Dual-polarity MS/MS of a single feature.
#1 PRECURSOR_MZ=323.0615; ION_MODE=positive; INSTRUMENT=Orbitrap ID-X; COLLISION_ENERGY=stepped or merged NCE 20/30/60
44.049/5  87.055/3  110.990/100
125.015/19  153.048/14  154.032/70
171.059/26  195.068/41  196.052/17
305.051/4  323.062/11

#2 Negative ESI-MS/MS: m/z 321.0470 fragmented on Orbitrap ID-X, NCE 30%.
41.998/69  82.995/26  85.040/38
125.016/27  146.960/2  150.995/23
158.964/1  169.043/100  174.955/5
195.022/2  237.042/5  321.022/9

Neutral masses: 322.0542 from 323.0615 as [M+H]+, 322.0543 from 321.0470 as [M-H]-.
Formula: C15H15ClN2O2S
Fragments: from the [M+H]+ precursor, 195.068 C10H12ClN2+, 171.059 C7H11N2OS+, 154.032 C7H8NOS+, 125.015 C7H6Cl+, 110.990 C5H3OS+
Smiles: O=C(Cc1ccc(Cl)cc1)NCCNC(=O)c1cccs1
